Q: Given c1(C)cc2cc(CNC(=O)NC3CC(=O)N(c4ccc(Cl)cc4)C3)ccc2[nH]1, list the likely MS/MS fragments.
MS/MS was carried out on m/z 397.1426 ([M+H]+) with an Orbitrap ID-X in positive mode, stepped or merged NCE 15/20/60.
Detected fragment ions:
132.080:73[C9H10N+] 144.080:999[C10H10N+] 180.057:60 194.036:34[C10H9ClNO+] 302.000:88 319.026:129
